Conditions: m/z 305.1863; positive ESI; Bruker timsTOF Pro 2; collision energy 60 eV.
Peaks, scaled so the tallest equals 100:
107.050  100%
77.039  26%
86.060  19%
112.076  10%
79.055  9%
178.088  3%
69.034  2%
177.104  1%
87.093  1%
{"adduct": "[M+H]+", "precursor_ion": "C17H25N2O3+", "fragments": "112.076 C6H10NO+, 107.050 C7H7O+, 86.060 C4H8NO+, 79.055 C6H7+, 77.039 C6H5+", "diagnostic_ions": "77.039 = phenyl", "formula": "C17H24N2O3", "rdbe": "7", "groups": "amide; lactam; benzene ring", "smiles": "CC(C)Oc1cccc(CC(=O)N2CCNC(=O)CC2C)c1"}
